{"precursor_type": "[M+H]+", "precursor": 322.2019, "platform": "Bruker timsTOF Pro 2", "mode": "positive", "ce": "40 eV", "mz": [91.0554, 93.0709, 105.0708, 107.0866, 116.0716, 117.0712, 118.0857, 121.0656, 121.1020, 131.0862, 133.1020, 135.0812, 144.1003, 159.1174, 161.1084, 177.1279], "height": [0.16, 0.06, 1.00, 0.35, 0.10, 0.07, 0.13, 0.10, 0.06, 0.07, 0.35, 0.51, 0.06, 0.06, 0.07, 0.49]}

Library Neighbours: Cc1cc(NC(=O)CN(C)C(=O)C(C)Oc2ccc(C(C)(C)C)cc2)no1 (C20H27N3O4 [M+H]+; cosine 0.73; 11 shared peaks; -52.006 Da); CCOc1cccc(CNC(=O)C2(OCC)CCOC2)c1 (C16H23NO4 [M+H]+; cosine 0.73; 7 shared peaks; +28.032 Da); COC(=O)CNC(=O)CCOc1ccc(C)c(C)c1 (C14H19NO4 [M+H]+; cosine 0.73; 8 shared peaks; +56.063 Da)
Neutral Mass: 321.1940
Formula: C18H27NO4
Fragments: 177.1279 C12H17O+; 135.0812 C9H11O+; 105.0708 C8H9+
Groups: ester, amide, methoxy, benzene ring
Name: methyl 2-{N-methyl-2-[3-methyl-4-(propan-2-yl)phenoxy]propanamido}propanoate
Smiles: COC(=O)C(C)N(C)C(=O)C(C)Oc1ccc(C(C)C)c(C)c1
